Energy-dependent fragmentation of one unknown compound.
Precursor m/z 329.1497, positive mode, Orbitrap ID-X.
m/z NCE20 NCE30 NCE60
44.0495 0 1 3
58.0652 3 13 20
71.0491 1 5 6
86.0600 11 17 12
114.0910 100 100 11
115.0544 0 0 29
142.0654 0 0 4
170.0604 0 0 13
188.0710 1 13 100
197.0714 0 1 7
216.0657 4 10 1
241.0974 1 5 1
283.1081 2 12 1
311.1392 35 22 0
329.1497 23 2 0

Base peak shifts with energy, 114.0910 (C6H12NO+) first, then 188.0710 (C11H10NO2+) at the top of the ramp.
Which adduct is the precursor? [M+H]+. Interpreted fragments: 311.1392 C18H19N2O3+; 283.1081 C16H15N2O3+; 216.0657 C12H10NO3+; 188.0710 C11H10NO2+; 170.0604 C11H8NO+; 114.0910 C6H12NO+; 86.0600 C4H8NO+; 58.0652 C3H8N+. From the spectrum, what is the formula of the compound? C18H20N2O4. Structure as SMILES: O=C(c1cc(Oc2ccccc2)ccn1)N1CCOCC1CCO.
